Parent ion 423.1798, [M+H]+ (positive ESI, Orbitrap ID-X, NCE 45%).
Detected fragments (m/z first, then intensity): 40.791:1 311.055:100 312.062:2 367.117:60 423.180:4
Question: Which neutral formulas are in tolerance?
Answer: C15H24F2N6O6 (0.0 ppm), C25H26O6 (-1.0 ppm), C21H23ClN8 (-2.1 ppm), C14H27F4N4O4P (+4.5 ppm), C12H32Cl2N8O2S (-4.9 ppm); 85 CHNOPSFCl formulas within 5 ppm
Question: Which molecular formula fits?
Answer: C25H26O6
Question: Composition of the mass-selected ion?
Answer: C25H27O6+
Question: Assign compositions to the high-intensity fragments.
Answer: 367.117 C21H19O6+, 311.055 C17H11O6+
Question: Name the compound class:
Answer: Phenylpropanoids and polyketides > Flavonoids
Question: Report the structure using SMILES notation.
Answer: CC(C)=CCc1cc(-c2cc(=O)c3c(O)cc(O)c(CC=C(C)C)c3o2)cc(O)c1O
Question: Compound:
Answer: Epimedokoreanin B
